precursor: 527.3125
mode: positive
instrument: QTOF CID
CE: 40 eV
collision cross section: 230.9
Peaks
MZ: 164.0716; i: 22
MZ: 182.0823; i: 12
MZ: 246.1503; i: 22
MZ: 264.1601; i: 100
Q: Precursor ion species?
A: [2M+H]+
Q: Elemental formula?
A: C15H21NO3
Q: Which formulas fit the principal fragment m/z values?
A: 264.1601 C15H22NO3+; 246.1503 C15H20NO2+; 182.0823 C9H12NO3+; 164.0716 C9H10NO2+
Q: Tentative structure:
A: CN(C(=O)c1ccc(O)c(CO)c1)C1CCCCC1
